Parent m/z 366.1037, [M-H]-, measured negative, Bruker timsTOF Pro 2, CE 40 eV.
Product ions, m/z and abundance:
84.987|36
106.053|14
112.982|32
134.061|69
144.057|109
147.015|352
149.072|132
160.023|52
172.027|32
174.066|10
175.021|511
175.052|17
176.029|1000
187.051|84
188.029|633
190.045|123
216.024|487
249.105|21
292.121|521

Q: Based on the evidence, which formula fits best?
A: C18H17N5O2S
Q: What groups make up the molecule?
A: amide; thioether; benzene ring
Q: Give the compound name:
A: N-(4-acetamidophenyl)-2-[(5-phenyl-4H-1,2,4-triazol-3-yl)sulfanyl]acetamide
Q: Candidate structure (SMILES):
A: CC(=O)Nc1ccc(NC(=O)CSc2nnc(-c3ccccc3)[nH]2)cc1
